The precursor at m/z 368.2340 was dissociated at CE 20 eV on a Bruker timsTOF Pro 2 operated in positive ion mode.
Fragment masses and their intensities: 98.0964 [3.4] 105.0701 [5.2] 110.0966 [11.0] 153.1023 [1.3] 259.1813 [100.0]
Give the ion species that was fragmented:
[M+H]+
Anyone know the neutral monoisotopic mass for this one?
367.2260
Can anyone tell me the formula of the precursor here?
C22H30N3O2+
For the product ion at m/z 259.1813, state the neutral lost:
C6H7NO
Top-ranked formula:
C22H29N3O2
Degrees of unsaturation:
10
Compound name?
N-[(2-methylphenyl)methyl]-2-{4-[(3-methylpyridin-4-yl)oxy]piperidin-1-yl}propanamide
2D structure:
Cc1ccccc1CNC(=O)C(C)N1CCC(Oc2ccncc2C)CC1
